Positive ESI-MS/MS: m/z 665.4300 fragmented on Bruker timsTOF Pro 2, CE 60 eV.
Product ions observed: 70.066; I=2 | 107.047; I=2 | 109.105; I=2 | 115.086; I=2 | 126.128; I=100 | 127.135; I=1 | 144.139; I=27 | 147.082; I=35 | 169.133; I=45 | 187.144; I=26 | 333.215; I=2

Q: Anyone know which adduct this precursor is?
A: [2M+H]+
Q: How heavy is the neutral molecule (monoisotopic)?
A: 332.2100
Q: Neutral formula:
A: C19H28N2O3
Q: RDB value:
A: 7
Q: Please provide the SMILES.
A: COc1cccc2c1CCC2NC(=O)N1CC(C)(C)OC(C)(C)C1
Q: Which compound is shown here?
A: N-(4-methoxy-2,3-dihydro-1H-inden-1-yl)-2,2,6,6-tetramethylmorpholine-4-carboxamide
